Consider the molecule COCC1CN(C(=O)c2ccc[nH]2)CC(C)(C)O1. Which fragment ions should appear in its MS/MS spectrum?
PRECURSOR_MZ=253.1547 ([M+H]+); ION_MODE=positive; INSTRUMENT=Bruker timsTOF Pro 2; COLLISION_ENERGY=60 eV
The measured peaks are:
{"mass_to_charge": [94.029, 66.035, 84.081, 80.050, 106.065, 82.066, 94.065, 107.072, 77.039, 68.050],
 "rel_int": [1.00, 0.14, 0.12, 0.12, 0.06, 0.05, 0.04, 0.04, 0.03, 0.03],
 "assignment": ["C5H4NO+", "C4H4N+", "C5H10N+", "C5H6N+", "C7H8N+", "C5H8N+", "C6H8N+", "", "", "C4H6N+"]}
